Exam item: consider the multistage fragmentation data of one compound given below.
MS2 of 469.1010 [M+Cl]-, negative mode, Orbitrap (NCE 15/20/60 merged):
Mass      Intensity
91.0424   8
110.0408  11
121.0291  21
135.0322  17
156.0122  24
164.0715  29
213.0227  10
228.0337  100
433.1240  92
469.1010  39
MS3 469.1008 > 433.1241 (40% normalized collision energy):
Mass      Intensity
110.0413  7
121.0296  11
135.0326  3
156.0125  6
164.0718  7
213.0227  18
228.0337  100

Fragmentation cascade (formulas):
C21H23ClFN2O5S- -(ClH)-> C21H22FN2O5S-
FORMULA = C21H23FN2O5S
SMILES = CCOC(=O)c1cccc(S(=O)(=O)N2CCC(C(=O)Nc3ccc(F)cc3)CC2)c1
